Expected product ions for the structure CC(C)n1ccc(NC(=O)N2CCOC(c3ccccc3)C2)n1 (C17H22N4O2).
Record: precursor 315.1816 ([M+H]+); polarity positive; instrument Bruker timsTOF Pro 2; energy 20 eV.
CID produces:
mz = 315.1821, 195.1246, 190.0873, 164.1077, 152.0826, 146.0976, 126.1033, 110.0360
I = 100, 3, 7, 86, 41, 4, 2, 4
Collision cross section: 181.3
